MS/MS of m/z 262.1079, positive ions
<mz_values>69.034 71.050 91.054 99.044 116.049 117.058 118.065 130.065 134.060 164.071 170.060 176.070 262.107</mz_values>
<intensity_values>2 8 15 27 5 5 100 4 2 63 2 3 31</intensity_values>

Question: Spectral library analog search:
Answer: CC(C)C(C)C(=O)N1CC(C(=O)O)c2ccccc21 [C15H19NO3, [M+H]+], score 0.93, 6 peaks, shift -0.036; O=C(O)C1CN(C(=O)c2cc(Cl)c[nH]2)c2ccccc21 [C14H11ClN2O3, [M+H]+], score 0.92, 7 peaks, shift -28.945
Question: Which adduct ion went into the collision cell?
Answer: [M+H]+
Question: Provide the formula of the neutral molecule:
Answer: C14H15NO4
Question: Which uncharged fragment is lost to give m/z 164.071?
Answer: C5H6O2
Question: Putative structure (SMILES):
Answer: O=C(O)C1CN(C(=O)C2CCOC2)c2ccccc21
Question: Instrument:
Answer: Bruker timsTOF Pro 2
Question: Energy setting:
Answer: stepped 20/40/60 eV
Question: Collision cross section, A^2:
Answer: 154.3
